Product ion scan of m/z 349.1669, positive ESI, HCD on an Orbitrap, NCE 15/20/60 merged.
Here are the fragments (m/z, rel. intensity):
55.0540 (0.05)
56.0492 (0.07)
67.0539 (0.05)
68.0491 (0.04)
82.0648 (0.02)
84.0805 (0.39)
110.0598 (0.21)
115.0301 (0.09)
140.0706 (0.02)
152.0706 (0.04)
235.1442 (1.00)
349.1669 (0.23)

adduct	[M+H]+
neutral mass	348.1598
precursor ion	C17H22FN4O3+
fragments	235.1442 C13H19N2O2+; 115.0301 C4H4FN2O+; 110.0598 C6H8NO+; 84.0805 C5H10N+; 56.0492 C3H6N+
diagnostic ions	84.0805 = tetrahydropyridinium (piperidine type)
formula	C17H21FN4O3
groups	amide, piperidine, pyrimidine, aryl fluoride
smiles	Cc1noc(C)c1CCC(=O)N1CCC(Oc2ncc(F)cn2)CC1
